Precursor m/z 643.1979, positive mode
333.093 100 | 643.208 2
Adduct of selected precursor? [2M+Na]+
What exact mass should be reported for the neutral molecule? 310.1041
Anyone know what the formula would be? C14H13F3N4O
Which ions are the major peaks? 333.093 C14H13F3N4NaO+
Instrument: Bruker timsTOF Pro 2
Collision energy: 20 eV
Collision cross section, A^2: 239.8
